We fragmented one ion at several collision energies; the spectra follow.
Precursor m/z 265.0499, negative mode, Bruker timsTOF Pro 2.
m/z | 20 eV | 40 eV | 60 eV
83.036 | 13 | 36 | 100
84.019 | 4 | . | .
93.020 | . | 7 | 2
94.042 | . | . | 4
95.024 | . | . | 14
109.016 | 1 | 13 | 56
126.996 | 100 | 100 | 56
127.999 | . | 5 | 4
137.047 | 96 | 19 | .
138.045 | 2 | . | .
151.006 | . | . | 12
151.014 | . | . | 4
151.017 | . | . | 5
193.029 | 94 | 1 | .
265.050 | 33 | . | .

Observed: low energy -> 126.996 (C6H4ClO-) base peak; high energy -> 83.036 (C2H3N4-) base peak.
ADDUCT	[M-H]-
FRAGMENTS	137.047 C5H5N4O-, 126.996 C6H4ClO-, 109.016 C3HN4O-, 83.036 C2H3N4-
FORMULA	C11H11ClN4O2
SMILES	c1nnc(NC(=O)C(C)Oc2ccccc2Cl)[nH]1
